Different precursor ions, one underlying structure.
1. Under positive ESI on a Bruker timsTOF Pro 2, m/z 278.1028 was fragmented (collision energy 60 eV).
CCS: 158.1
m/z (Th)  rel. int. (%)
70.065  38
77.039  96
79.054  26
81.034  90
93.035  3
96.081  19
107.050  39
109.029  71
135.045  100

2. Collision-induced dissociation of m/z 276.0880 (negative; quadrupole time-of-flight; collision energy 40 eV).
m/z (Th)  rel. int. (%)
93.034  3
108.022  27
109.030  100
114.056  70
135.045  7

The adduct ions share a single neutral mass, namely 277.0955 from 278.1028 as [M+H]+, 277.0953 from 276.0880 as [M-H]-.
Formula	C14H15NO5
Fragments	from the [M-H]- precursor, 135.045 C8H7O2-, 114.056 C5H8NO2-, 109.030 C6H5O2-, 108.022 C6H4O2-, 93.034 C6H5O-
Smiles	O=C(O)C1CCCN1C(=O)C1COc2ccccc2O1
